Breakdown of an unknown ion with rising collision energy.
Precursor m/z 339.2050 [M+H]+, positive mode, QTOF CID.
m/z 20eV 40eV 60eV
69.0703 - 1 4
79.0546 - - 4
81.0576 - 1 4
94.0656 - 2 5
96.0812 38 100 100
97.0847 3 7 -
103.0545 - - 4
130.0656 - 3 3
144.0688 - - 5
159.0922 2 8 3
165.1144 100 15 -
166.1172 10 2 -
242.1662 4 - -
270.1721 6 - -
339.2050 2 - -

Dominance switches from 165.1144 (C8H13N4+) to 96.0812 (C6H10N+) across the collision energy range.
Fragmentation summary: 165.1144 C8H13N4+; 96.0812 C6H10N+. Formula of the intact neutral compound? C17H22N8. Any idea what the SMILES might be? c1ccc(C)c(-n2nnnc2CN2CCCC2Cn2cncn2)c1C.
